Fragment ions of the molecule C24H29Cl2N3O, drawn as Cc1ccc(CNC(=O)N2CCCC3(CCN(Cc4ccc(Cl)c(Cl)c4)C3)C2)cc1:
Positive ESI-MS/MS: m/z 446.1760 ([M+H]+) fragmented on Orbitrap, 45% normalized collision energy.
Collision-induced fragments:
strong (>30%): 105.070 158.977
medium (5-30%): 325.088
weak (<5%): 110.097 138.092 266.051
